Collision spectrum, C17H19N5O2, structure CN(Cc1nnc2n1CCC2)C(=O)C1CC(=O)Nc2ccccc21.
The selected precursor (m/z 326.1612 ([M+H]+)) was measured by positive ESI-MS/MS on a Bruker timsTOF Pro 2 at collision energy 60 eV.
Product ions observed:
tall: 110.0717 [C5H8N3+]; 128.0500 [C9H6N+]
medium: 82.0399 [C3H4N3+]; 118.0659 [C8H8N+]; 130.0655 [C9H8N+]; 146.0605 [C9H8NO+]; 159.0925 [C10H11N2+]
short: 122.0715 [C6H8N3+]
